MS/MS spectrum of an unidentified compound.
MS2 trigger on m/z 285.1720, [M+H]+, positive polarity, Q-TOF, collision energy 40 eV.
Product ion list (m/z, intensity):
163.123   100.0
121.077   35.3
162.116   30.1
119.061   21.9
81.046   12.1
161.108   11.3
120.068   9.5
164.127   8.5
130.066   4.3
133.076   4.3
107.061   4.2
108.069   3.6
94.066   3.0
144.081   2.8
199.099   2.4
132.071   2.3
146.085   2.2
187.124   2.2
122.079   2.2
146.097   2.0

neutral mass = 284.1637
precursor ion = C16H21N4O+
fragments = 163.123 C10H15N2+; 162.116 C10H14N2+; 121.077 C7H9N2+; 119.061 C7H7N2+; 81.046 C4H5N2+
formula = C16H20N4O
rdbe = 9
groups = amide; aniline nitrogen; benzene ring; pyrazole
smiles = CC1CN(Cc2cc[nH]n2)c2ccccc2N(C(C)=O)C1
